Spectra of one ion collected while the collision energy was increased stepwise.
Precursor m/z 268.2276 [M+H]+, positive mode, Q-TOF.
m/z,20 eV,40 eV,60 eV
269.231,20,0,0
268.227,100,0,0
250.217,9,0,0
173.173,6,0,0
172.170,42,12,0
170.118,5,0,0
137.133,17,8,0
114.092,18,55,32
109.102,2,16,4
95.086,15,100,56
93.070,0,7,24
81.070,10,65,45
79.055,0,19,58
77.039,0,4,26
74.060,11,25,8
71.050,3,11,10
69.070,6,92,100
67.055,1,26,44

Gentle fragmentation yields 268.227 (C16H30NO2+) as the main ion, while stronger fragmentation makes 69.070 (C5H9+) the main ion.
fragments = 172.170 C10H22NO+; 137.133 C10H17+; 114.092 C6H12NO+; 109.102 C8H13+; 95.086 C7H11+; 93.070 C7H9+; 81.070 C6H9+; 79.055 C6H7+
formula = C16H29NO2
smiles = CCC(CC)C1CC(NC(=O)C2CCCC2)CCO1
